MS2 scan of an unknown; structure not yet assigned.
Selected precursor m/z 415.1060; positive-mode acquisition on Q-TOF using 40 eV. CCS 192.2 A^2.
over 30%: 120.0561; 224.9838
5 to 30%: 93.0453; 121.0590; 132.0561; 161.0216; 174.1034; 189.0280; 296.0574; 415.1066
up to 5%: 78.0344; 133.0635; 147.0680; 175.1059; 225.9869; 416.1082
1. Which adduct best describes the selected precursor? [M+H]+
2. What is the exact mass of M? 414.0973
3. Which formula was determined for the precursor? C17H18F3N4O3S+
4. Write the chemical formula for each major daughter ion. 224.9838 C7H4F3O3S+; 161.0216 C7H4F3O+; 120.0561 C6H6N3+
5. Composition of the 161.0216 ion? C7H4F3O+
6. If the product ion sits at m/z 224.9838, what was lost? C10H14N4
7. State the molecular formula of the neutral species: C17H17F3N4O3S
8. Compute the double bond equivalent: 10
9. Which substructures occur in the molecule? sulfonamide, benzene ring, pyridine, trifluoromethyl
10. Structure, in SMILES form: CCCC(NS(=O)(=O)c1ccc(OC(F)(F)F)cc1)c1nnc2ccccn12
